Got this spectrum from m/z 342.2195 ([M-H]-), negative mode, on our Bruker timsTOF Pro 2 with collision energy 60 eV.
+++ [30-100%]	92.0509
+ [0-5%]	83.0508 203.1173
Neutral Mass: 343.2260
Candidate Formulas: C20H29N3O2 (+2.3 ppm), C17H33ClF3N (+4.1 ppm), C15H27F2N7 (-8.2 ppm); 20 CHNOPSFCl formulas within 10 ppm
Formula: C20H29N3O2
Rdbe: 8
Smiles: CC1CCCN(CC(=O)N2CCC(C(=O)Nc3ccccc3)CC2)C1
